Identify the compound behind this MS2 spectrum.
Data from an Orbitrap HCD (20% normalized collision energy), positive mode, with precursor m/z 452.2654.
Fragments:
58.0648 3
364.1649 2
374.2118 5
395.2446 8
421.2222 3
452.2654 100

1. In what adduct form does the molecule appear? [M+H]+
2. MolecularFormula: C25H33N5O3
3. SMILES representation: CNC(=O)N1N=C(c2ccc(N3CCN(C)CC3)cc2)c2cc(OC)c(OC)cc2CC1C
4. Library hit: (rac)-BAY1238097
